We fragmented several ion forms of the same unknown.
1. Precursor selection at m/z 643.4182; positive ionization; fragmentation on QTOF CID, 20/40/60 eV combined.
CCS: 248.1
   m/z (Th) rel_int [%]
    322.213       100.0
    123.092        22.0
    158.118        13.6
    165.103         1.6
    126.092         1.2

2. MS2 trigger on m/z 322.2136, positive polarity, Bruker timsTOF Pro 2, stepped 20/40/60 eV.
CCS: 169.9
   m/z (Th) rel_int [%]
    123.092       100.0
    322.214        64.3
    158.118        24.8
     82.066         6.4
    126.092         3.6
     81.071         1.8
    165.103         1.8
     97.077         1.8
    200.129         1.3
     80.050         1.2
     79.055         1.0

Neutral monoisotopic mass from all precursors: 321.2055 from 643.4182 as [2M+H]+, 321.2063 from 322.2136 as [M+H]+.
{"formula": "C17H27N3O3", "fragments": "from the [M+H]+ precursor, 158.118 C8H16NO2+, 126.092 C7H12NO+, 123.092 C7H11N2+, 82.066 C5H8N+", "name": "methyl 2-{1-[3-(3,5-dimethyl-1H-pyrazol-4-yl)butanoyl]piperidin-4-yl}acetate", "smiles": "COC(=O)CC1CCN(C(=O)CC(C)c2c(C)n[nH]c2C)CC1"}
